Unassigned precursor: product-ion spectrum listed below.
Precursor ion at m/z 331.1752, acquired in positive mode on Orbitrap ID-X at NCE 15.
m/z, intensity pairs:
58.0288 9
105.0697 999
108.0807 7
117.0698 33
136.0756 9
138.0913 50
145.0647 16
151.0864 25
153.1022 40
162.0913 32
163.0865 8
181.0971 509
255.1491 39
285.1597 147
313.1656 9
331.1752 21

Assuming [M+H]+, subtracting the adduct gives 331.1752 - 1.0073 = 330.1679 Da for the neutral.
Candidates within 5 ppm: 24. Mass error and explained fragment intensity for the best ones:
C11H23N8O2P -0.7 ppm, 90%
C10H19FN10O2 +0.8 ppm, 90%
C12H23ClN8O -1.2 ppm, 90%
C17H22N4O3 -3.8 ppm, 100%
C13H18N10O +4.3 ppm, 64%
The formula C17H22N4O3 best accounts for the observed fragments, at -3.8 ppm and RDBE 9.
So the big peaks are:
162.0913 C10H12NO+, loss of C7H11N3O2
105.0697 C8H9+, loss of C9H14N4O3
Substructures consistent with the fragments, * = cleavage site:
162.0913 *CC(=O)NC(C)c1ccccc1
105.0697 *C(C)c1ccccc1
The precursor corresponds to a C17H22N4O3 species with structure CC(NC(=O)Cn1cc(C2(O)CCOCC2)nn1)c1ccccc1.
